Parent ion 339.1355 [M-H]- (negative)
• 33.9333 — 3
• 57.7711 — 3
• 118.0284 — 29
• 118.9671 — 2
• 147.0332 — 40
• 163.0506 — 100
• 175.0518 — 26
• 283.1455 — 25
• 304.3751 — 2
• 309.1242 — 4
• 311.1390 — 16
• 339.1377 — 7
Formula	C19H20N2O4
Fragments	163.0506 C8H7N2O2-, 147.0332 C8H5NO2-, 118.0284 C7H4NO-
Smiles	Cc1cc(CCNC(=O)c2ccc3c(c2)OCC(=O)N3)cc(C)c1O
Instrument	Bruker timsTOF Pro 2
Collision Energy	40 eV
Ccs	186.1
